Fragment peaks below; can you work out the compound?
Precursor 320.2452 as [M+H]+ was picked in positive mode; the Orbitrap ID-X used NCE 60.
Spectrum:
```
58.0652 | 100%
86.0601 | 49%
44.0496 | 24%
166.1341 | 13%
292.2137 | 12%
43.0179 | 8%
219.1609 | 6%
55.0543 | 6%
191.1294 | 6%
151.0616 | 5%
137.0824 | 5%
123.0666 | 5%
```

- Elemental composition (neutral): C17H29N5O
- Translate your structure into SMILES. c1(C2CCC2)nnc(N2CC(C)CC(C)C2)n1CC(=O)N(C)C
